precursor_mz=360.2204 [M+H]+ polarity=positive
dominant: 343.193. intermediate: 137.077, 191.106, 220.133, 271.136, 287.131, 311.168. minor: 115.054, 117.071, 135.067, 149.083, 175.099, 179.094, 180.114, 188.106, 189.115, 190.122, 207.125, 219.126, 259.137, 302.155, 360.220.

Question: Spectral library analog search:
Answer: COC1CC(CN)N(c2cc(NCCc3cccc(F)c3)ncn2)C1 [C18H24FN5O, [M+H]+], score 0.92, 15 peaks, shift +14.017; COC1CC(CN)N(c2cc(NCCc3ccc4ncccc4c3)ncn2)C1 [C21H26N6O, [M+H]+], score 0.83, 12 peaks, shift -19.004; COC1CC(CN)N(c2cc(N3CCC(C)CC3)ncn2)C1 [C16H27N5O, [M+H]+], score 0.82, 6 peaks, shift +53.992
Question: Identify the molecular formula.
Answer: C19H26FN5O
Question: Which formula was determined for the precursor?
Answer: C19H27FN5O+
Question: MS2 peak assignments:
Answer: 343.193 C19H24FN4O+, 311.168 C18H20FN4+, 287.131 C15H16FN4O+, 271.136 C15H16FN4+, 220.133 C11H16N4O+
Question: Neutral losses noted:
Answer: H3N (ammonia) to 343.193
Question: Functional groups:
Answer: methoxy, primary amine, benzene ring, pyrrolidine, pyrimidine, aryl fluoride
Question: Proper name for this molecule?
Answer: 6-[(2S,4S)-2-(aminomethyl)-4-methoxypyrrolidin-1-yl]-N-[2-(4-fluoro-2-methylphenyl)ethyl]pyrimidin-4-amine
Question: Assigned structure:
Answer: COC1CC(CN)N(c2cc(NCCc3ccc(F)cc3C)ncn2)C1
Question: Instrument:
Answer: Bruker timsTOF Pro 2
Question: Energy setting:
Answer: 40 eV
Question: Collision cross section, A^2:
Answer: 180.3
